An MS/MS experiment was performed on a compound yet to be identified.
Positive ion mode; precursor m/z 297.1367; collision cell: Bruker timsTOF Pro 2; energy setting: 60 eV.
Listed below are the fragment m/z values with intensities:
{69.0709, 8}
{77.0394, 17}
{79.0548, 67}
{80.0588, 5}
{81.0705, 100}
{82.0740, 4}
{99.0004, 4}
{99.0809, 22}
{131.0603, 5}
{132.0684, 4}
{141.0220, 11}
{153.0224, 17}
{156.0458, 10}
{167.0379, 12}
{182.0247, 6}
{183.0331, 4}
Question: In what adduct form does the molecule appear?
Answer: [M+H]+
Question: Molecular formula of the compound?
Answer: C15H21ClN2O2
Question: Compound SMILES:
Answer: C1COC(C(=O)Nc2cccc(Cl)c2N(C)C)CC1C
Question: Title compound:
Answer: (2S,4S)-N-[3-chloro-2-(dimethylamino)phenyl]-4-methyloxane-2-carboxamide
